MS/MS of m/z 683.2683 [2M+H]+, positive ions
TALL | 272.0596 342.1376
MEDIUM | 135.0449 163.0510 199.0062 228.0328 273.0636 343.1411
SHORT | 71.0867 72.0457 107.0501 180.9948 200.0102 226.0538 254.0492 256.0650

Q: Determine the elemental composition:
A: C16H23NO5S
Q: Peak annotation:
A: 342.1376 C16H24NO5S+; 272.0596 C11H14NO5S+; 199.0062 C8H7O4S+
Q: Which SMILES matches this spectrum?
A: CCC(C)(C)OC1CN(S(=O)(=O)c2cccc(CC(=O)O)c2)C1
Q: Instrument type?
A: Bruker timsTOF Pro 2
Q: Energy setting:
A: 20/40/60 eV combined
Q: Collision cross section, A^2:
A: 252.1
